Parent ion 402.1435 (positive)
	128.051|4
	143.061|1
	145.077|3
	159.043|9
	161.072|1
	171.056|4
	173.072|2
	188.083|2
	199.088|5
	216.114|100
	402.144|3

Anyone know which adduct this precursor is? [M+H]+. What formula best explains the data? C21H18F3N3O2. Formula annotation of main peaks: 159.043 C8H6F3+. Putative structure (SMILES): CCNC(=O)c1cc(NC(=O)Cc2ccc(C(F)(F)F)cc2)nc2ccccc12. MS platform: Bruker timsTOF Pro 2. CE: 40 eV. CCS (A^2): 197.2.
